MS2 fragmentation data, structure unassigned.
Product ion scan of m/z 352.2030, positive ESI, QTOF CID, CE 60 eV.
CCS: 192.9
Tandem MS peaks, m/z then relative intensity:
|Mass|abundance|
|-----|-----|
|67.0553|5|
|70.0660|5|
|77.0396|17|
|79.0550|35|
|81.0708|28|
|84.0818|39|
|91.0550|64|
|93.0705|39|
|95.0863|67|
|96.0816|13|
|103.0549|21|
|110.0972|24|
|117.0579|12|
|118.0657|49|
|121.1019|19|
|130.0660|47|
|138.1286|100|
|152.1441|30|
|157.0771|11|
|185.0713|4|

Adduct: [M+H]+
Neutral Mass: 351.1947
Precursor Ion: C21H26N3O2+
Formula: C21H25N3O2
Rdbe: 11
Smiles: O=C(Cn1cncc(-c2ccccc2)c1=O)N1CCCC2CCCCC21
Name: 3-[2-(decahydroquinolin-1-yl)-2-oxoethyl]-5-phenyl-3,4-dihydropyrimidin-4-one
